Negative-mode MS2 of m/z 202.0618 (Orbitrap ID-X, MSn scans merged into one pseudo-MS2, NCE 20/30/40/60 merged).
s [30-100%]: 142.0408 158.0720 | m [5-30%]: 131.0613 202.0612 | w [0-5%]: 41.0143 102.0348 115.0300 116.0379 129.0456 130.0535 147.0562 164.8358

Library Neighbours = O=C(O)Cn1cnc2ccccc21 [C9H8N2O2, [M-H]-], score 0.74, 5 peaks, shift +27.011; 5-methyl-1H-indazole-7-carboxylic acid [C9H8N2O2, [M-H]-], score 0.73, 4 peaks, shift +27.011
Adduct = [M-H]-
Formula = C10H9N3O2
Precursor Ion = C10H8N3O2-
Fragments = 158.0720 C9H8N3-, 142.0408 C8H4N3-, 131.0613 C8H7N2-
Neutral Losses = CO2 (carbon dioxide) to 158.0720; C2H4O2 (acetic acid) to 142.0408
Groups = carboxylic acid, benzene ring, pyrimidine
Smiles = O=C(O)CNc1ncnc2ccccc12
